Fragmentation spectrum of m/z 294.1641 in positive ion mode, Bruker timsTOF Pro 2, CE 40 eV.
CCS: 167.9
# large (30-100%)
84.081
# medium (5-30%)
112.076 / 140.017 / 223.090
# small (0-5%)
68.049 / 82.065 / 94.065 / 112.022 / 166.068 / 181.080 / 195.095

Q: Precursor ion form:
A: [M+H]+
Q: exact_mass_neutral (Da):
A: 293.1562
Q: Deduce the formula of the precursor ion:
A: C15H24N3OS+
Q: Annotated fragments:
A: 223.090 C11H15N2OS+, 195.095 C10H15N2S+, 112.076 C6H10NO+, 112.022 C5H6NS+, 94.065 C6H8N+, 84.081 C5H10N+, 82.065 C5H8N+
Q: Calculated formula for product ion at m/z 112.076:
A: C6H10NO+
Q: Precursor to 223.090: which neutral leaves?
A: C4H9N
Q: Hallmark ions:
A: 84.081 = tetrahydropyridinium (piperidine type)
Q: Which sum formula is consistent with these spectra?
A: C15H23N3OS
Q: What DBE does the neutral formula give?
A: 6
Q: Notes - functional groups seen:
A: amide; tertiary amine; piperidine; thiazole
Q: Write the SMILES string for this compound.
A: Cc1csc(C2CCCCN2C(=O)CN(C)C2CC2)n1
